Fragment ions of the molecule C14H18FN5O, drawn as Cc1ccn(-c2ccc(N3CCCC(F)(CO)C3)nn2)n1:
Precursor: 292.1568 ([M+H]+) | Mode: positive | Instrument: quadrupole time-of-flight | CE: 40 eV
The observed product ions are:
83.0607 7
146.0720 7
176.0941 12
188.0940 15
202.1100 10
214.1098 100
242.1408 56
254.1406 30
272.1516 8
